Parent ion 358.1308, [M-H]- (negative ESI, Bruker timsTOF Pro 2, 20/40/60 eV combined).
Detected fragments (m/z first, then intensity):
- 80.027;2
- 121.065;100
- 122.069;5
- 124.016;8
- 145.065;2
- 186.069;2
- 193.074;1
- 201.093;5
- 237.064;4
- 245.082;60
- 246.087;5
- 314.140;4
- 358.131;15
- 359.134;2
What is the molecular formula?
C19H21NO6
Top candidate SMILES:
Cc1ccc(OCc2ccc(C(=O)N3CCOCC3C(=O)O)o2)c(C)c1
